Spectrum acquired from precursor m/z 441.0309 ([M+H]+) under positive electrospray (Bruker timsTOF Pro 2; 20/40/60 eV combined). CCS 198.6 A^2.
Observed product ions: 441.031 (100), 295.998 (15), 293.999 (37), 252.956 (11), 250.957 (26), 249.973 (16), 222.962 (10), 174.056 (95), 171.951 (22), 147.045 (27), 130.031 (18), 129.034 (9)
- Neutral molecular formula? C18H13BrN6O3
- In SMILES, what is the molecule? O=C(NCCN1C(=O)c2ccccc2C1=O)c1ccc(-n2cc(Br)cn2)nn1
- Compound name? 6-(4-bromo-1H-pyrazol-1-yl)-N-[2-(1,3-dioxo-2,3-dihydro-1H-isoindol-2-yl)ethyl]pyridazine-3-carboxamide
